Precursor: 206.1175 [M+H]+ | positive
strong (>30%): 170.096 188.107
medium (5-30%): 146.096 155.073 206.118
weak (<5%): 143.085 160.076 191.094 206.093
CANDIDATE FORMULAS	C12H15NO2 (-0.3 ppm), C5H15N7S (-3.6 ppm), C7H16ClN5 (+3.9 ppm)
FORMULA	C12H15NO2
FRAGMENTS	188.107 C12H14NO+; 170.096 C12H12N+; 160.076 C10H10NO+; 155.073 C11H9N+; 146.096 C10H12N+
SMILES	CN1CCCc2cc(CC(=O)O)ccc21
NAME	2-(1-methyl-1,2,3,4-tetrahydroquinolin-6-yl)acetic acid
INSTRUMENT	Orbitrap ID-X
COLLISION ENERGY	30% (normalized)
